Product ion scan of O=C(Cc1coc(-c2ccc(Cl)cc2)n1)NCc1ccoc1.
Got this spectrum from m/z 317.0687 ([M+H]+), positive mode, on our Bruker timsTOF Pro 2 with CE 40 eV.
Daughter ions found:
79.0543 Th / 3 C6H7+
81.0338 Th / 100 C5H5O+
107.0491 Th / 3
137.0156 Th / 18
138.9951 Th / 7
164.0272 Th / 4 C9H7ClN+
192.0215 Th / 4 C10H7ClNO+
220.0169 Th / 4 C11H7ClNO2+
Collision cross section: 176.3
